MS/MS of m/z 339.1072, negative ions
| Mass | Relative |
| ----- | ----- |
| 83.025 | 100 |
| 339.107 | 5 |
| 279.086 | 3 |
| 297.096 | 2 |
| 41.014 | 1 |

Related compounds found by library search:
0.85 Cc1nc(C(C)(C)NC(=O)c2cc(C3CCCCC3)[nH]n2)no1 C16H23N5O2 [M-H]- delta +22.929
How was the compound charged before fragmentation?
[M-H]-
Neutral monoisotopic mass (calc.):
340.1147
Which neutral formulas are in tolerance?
C15H15F3N4O2 (-0.7 ppm), C10H16ClF3N8 (+1.8 ppm), C9H21Cl2F3N6 (-3.6 ppm); 39 CHNOPSFCl formulas within 5 ppm
What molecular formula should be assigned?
C15H15F3N4O2
SMILES:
Cc1nc(C2(NC(=O)c3ccc(C(F)(F)F)nc3)CCCC2)no1
Instrument:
Orbitrap ID-X
Energy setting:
NCE 20
